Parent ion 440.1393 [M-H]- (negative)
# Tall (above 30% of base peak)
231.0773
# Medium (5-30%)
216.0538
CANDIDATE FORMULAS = C21H29ClNO5P (-1.4 ppm), C23H24ClN3O4 (+2.4 ppm), C14H29F2NO10S (-3.3 ppm), C17H32Cl2F3NO2S (-3.9 ppm), C17H25F2NO10 (+4.4 ppm); 111 CHNOPSFCl formulas within 5 ppm
FORMULA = C23H24ClN3O4
FRAGMENTS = 231.0773 C12H11N2O3-
SMILES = COc1ccc(-c2ccc(=O)n(CCCC(=O)Nc3cccc(Cl)c3C)n2)cc1OC
INSTRUMENT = Orbitrap ID-X
COLLISION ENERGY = NCE 30%
